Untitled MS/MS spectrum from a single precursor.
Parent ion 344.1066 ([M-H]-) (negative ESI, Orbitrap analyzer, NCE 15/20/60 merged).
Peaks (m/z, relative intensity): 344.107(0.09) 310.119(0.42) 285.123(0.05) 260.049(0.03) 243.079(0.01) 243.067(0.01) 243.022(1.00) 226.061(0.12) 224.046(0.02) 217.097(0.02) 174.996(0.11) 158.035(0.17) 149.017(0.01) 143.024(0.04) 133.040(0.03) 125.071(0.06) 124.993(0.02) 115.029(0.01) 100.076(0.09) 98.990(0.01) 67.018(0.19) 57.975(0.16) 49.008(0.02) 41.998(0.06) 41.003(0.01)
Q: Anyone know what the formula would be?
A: C17H19N3O3S
Q: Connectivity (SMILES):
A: CCCCC(=O)NC(=S)Nc1cccc(NC(=O)c2ccco2)c1
